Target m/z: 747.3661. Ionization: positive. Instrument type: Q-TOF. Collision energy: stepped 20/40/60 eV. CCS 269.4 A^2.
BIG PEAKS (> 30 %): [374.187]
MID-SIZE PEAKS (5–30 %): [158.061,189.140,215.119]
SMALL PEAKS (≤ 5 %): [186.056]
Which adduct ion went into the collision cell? [2M+H]+
Give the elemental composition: C23H23N3O2
Annotated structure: O=C(Cc1cc2ccccc2c(=O)[nH]1)N1CC2CCCCN2c2ccccc21
